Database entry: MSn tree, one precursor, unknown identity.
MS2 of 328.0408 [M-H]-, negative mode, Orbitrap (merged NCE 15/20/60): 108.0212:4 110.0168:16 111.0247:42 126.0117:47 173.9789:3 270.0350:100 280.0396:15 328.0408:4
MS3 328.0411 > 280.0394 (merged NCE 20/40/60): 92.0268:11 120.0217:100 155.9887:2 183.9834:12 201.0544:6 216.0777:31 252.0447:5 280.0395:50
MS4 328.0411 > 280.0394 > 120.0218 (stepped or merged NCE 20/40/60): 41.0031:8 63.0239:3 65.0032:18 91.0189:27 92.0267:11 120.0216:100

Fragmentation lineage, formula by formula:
C12H11FN3O5S- -(CHFO)-> C11H10N3O4S- -(C4H6N3O2S)-> C7H4O2-
1. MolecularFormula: C12H12FN3O5S
2. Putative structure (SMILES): Cn1ccc(NS(=O)(=O)c2ccc(OCC(=O)O)c(F)c2)n1
